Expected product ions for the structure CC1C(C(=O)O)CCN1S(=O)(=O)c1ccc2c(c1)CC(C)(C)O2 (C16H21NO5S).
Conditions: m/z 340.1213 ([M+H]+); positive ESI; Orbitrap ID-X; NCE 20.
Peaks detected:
30-100%: 112.075 [C6H10NO+], 211.042 [C10H11O3S+] | 5-30%: 128.070 [C6H10NO2+], 242.154, 322.111 [C16H20NO4S+], 340.121 [C16H22NO5S+] | 0-5%: 163.075
